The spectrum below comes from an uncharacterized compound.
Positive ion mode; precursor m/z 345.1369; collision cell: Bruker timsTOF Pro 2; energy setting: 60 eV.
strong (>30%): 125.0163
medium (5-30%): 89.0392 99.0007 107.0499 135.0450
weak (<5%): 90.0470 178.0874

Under [M+H]+, neutral M equals 345.1369 - 1.0073 = 344.1296 Da.
For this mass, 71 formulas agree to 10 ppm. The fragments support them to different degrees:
C14H18F2N4O4 0.0 ppm, 100%
C19H21ClN2O2 +1.4 ppm, 100%
C14H22Cl2N6 +3.8 ppm, 100%
C13H16N10S +4.7 ppm, 100%
C10H20N10S2 -5.1 ppm, 100%
Fragment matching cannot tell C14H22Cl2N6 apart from C19H21ClN2O2; the correct formula is C19H21ClN2O2 (+1.4 ppm, RDBE 10).
Peak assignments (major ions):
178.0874 C10H12NO2+, loss of C9H10ClN
135.0450 C8H7O2+, loss of C11H15ClN2
125.0163 C7H6Cl+, loss of C12H16N2O2; chlorobenzyl
107.0499 C7H7O+, loss of C12H15ClN2O
90.0470 C7H6+, loss of C12H16ClN2O2
89.0392 C7H5+, loss of C12H17ClN2O2
Record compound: 4-({4-[(4-chlorophenyl)methyl]piperazin-1-yl}methyl)benzoic acid [C19H21ClN2O2] c1cc(CN2CCN(Cc3ccc(Cl)cc3)CC2)ccc1C(=O)O
